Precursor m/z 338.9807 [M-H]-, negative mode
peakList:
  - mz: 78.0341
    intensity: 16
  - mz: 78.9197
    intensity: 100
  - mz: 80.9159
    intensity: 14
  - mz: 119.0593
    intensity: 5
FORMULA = C13H13BrN2O2S
DIAGNOSTIC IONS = 78.9197 = bromide
RDBE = 8
SMILES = CC(NS(=O)(=O)c1ccccc1Br)c1ccncc1
NAME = 2-bromo-N-[1-(pyridin-4-yl)ethyl]benzene-1-sulfonamide
INSTRUMENT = Bruker timsTOF Pro 2
COLLISION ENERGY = 40 eV
CCS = 161.9
